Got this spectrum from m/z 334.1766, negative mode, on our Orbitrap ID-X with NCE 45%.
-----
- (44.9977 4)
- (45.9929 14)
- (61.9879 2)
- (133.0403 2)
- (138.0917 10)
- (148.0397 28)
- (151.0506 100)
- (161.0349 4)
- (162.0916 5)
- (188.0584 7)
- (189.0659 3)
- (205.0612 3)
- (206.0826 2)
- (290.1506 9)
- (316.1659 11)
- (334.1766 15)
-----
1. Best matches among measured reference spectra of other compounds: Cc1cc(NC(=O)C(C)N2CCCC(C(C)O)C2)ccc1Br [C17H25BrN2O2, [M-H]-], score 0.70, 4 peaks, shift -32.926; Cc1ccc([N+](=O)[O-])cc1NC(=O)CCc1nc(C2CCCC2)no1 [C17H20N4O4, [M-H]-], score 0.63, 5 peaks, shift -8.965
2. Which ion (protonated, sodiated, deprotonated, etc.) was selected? [M-H]-
3. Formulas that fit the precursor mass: C12H26ClN7O2 (+0.7 ppm), C17H25N3O4 (-1.9 ppm), C10H22FN9O3 (+2.7 ppm), C17H31ClFNS (-3.3 ppm), C16H28F2NO2P (+3.9 ppm); 12 CHNOPSFCl formulas within 5 ppm
4. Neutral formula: C17H25N3O4
5. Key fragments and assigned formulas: 316.1659 C17H22N3O3-, 151.0506 C7H7N2O2-, 148.0397 C8H6NO2-, 138.0917 C8H12NO-, 45.9929 NO2-
6. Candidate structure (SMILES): Cc1c(NC(=O)C(C)N2CCCC(C(C)O)C2)cccc1[N+](=O)[O-]
